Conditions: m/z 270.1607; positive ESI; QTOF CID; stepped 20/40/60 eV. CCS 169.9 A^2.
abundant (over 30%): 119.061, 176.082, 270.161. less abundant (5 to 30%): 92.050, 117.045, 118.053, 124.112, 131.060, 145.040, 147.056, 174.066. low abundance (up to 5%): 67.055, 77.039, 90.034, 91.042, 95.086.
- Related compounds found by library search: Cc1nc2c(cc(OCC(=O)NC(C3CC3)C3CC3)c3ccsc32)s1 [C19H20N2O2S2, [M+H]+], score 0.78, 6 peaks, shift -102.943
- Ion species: [M+H]+
- Neutral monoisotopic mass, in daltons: 269.1528
- Elemental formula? C16H19N3O
- Which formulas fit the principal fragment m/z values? 176.082 C9H10N3O+, 119.061 C7H7N2+, 118.053 C7H6N2+
- Assigned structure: CN(C(=O)c1c[nH]c2ncccc12)C(C1CC1)C1CC1
